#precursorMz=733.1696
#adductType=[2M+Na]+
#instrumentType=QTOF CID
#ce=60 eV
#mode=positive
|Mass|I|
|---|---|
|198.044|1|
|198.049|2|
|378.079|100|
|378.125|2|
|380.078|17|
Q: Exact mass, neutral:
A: 355.0899
Q: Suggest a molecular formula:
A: C16H16ClF2N3O2
Q: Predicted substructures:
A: amide, benzene ring, pyrazole, aryl chloride
Q: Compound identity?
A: N-(9-chloro-2,3,4,5-tetrahydro-1-benzoxepin-5-yl)-1-(2,2-difluoroethyl)-1H-pyrazole-3-carboxamide
Q: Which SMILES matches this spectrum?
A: c1ccc(Cl)c2c1C(NC(=O)c1ccn(CC(F)F)n1)CCCO2
